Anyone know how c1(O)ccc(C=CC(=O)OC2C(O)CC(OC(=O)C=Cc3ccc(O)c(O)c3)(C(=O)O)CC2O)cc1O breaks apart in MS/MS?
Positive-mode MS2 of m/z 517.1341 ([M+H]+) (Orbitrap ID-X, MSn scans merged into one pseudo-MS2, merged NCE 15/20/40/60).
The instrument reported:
89.0385:100[C7H5+] 163.0389:82[C9H7O3+] 135.0439:33[C8H7O2+] 117.0334:33[C8H5O+] 145.0283:29[C9H5O2+] 63.0228:22[C5H3+] 79.0541:8 77.0385:8[C6H5+] 499.1232:6[C25H23O11+] 107.0490:5[C7H7O+] 95.0490:5[C6H7O+] 319.0815:3[C16H15O7+]
